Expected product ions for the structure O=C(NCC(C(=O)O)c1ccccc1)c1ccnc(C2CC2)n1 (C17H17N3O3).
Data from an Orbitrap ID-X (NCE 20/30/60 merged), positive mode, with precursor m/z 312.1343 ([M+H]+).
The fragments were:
103.054	100	C8H7+
119.061	68	C7H7N2+
131.049	27	C9H7O+
176.082	38	C9H10N3O+
248.118	22	C16H14N3+
266.129	43	C16H16N3O+
294.124	12	C17H16N3O2+
312.134	28	C17H18N3O3+
